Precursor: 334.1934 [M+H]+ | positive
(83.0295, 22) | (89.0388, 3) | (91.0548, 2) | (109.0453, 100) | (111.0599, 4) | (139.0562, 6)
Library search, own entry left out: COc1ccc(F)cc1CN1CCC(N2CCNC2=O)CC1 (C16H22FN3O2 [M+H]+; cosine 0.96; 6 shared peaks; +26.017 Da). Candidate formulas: C20H28ClNO (+0.5 ppm), C18H24FN3O2 (+2.6 ppm), C12H26F3N3O4 (-4.3 ppm), C23H24FN (-9.5 ppm), C17H32ClNOS (-9.6 ppm); 28 CHNOPSFCl formulas within 10 ppm. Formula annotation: C18H24FN3O2. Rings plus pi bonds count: 8. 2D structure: COc1ccc(F)cc1CN1CCC(c2ccnn2CCO)CC1. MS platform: Bruker timsTOF Pro 2. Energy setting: 60 eV. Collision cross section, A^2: 182.0.
